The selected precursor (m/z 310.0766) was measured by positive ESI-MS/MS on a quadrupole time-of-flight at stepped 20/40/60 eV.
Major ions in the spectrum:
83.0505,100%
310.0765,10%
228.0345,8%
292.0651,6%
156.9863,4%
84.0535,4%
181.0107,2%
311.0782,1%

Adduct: [M+H]+
Formula: C14H13ClFN3O2
Smiles: CC1CC1C(=O)NCc1noc(-c2ccc(Cl)cc2F)n1
Name: N-{[5-(4-chloro-2-fluorophenyl)-1,2,4-oxadiazol-3-yl]methyl}-2-methylcyclopropane-1-carboxamide
